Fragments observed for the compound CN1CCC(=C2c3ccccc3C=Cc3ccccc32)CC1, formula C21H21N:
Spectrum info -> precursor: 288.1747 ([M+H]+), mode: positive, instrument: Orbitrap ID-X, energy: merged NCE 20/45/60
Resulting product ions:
- ++ (5-30%): 96.081 [C6H10N+], 191.085 [C15H11+], 58.065 [C3H8N+], 70.065 [C4H8N+], 82.065 [C5H8N+], 215.085 [C17H11+], 97.088 [C6H11N+]
- +++ (above 30% of base peak): 288.174 [C21H22N+]
